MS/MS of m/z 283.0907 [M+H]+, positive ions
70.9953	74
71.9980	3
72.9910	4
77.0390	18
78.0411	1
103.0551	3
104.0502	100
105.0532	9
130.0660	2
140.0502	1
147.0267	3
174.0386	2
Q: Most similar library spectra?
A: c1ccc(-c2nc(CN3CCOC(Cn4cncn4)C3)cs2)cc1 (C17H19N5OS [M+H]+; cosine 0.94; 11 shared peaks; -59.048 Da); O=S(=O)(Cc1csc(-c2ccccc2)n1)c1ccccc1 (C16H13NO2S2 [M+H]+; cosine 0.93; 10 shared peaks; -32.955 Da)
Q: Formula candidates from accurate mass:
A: C7H14F4N2O5 (-1.6 ppm), C16H14N2OS (+2.6 ppm), C12H14N2O6 (-6.2 ppm), C12H20ClFO2S (-7.9 ppm); 36 CHNOPSFCl formulas within 10 ppm
Q: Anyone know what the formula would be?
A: C16H14N2OS
Q: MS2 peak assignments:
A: 104.0502 C7H6N+; 77.0390 C6H5+
Q: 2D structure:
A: Cc1ccc(OCc2csc(-c3ccccc3)n2)nc1
Q: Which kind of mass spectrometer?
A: Bruker timsTOF Pro 2
Q: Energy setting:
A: 60 eV
Q: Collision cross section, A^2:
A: 162.9
